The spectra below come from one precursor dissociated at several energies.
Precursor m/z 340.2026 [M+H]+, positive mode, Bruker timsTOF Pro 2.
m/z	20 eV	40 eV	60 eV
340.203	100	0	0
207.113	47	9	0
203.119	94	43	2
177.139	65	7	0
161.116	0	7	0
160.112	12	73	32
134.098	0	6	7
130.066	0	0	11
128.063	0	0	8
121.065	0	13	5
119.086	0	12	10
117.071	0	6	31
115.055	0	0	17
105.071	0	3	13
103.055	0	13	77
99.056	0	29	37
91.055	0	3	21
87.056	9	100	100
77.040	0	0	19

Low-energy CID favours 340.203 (C20H26N3O2+), whereas high-energy CID favours 87.056 (C3H7N2O+).
FRAGMENTS	207.113 C11H15N2O2+, 203.119 C12H15N2O+, 177.139 C11H17N2+, 160.112 C11H14N+, 130.066 C9H8N+, 121.065 C8H9O+, 119.086 C9H11+, 117.071 C9H9+
FORMULA	C20H25N3O2
SMILES	O=C(NCCN1CCc2ccccc2C1)NC(CO)c1ccccc1
NAME	1-(2-hydroxy-1-phenylethyl)-3-[2-(1,2,3,4-tetrahydroisoquinolin-2-yl)ethyl]urea
